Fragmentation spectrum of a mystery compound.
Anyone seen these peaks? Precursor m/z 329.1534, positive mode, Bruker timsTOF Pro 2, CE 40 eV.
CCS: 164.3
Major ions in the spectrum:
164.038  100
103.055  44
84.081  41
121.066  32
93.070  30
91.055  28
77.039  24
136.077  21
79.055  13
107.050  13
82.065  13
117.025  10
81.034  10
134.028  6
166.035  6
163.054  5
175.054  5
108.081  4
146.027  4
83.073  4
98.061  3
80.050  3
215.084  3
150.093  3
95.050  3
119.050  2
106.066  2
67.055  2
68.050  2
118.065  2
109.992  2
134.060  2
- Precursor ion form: [M+H]+
- Assign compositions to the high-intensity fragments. 164.038 C5H10NO3S+; 136.077 C8H10NO+; 121.066 C8H9O+; 103.055 C8H7+; 93.070 C7H9+; 91.055 C7H7+; 84.081 C5H10N+; 77.039 C6H5+
- State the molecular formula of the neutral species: C15H24N2O4S
- SMILES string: CCOC1CCCN(S(=O)(=O)N2CCCC2c2ccco2)C1
- Best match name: 3-ethoxy-1-{[2-(furan-2-yl)pyrrolidin-1-yl]sulfonyl}piperidine
